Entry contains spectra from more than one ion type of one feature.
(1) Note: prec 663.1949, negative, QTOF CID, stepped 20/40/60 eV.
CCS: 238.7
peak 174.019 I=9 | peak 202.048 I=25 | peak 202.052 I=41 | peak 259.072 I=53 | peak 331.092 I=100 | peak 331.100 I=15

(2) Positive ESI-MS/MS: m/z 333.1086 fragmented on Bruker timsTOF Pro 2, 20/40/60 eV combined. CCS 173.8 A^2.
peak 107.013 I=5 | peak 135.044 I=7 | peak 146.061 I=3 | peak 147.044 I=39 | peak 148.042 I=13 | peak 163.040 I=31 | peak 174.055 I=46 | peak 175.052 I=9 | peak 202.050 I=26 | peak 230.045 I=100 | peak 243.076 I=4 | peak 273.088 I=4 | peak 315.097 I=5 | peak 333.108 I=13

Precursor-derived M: 332.1011 from 663.1949 as [2M-H]-, 332.1013 from 333.1086 as [M+H]+.
Give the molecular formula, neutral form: C16H16N2O6
Fragment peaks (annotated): from the [2M-H]- precursor, 331.092 C16H15N2O6-; 259.072 C13H11N2O4-; 202.052 C11H8NO3-; 174.019 C9H4NO3-
Proposed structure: CN(CCC(=O)O)C(=O)c1ncoc1-c1ccc2c(c1)OCCO2
